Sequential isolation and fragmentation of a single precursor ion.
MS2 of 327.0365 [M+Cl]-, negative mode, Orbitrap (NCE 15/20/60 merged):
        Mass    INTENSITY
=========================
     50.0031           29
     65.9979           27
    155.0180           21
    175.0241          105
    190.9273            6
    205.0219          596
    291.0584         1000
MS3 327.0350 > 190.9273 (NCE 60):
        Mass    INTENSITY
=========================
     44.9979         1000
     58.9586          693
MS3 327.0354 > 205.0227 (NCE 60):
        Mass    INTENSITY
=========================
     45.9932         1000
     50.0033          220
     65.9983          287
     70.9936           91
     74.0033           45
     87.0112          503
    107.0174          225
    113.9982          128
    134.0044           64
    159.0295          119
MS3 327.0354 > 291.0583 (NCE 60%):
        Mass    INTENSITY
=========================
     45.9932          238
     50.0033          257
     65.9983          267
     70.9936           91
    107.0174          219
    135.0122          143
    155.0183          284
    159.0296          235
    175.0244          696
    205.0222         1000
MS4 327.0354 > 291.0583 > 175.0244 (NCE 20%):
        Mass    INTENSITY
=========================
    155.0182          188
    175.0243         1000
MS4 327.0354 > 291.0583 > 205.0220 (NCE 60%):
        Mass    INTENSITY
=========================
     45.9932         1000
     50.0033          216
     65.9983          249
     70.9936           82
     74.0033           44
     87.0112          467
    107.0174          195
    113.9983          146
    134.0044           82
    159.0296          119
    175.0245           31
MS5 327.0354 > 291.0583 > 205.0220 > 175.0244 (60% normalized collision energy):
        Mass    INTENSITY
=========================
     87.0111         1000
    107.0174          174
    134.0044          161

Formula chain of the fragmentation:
C11H11ClF3N2O4- -(C4H7ClO2)-> C7H4F3N2O2-
C11H11ClF3N2O4- -(ClH)-> C11H10F3N2O4-
{"formula": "C11H11F3N2O4", "class": "Trifluoromethylbenzenes", "smiles": "CC(C)(O)C(=O)Nc1ccc([N+](=O)[O-])c(C(F)(F)F)c1", "name": "Hydroxyflutamide"}
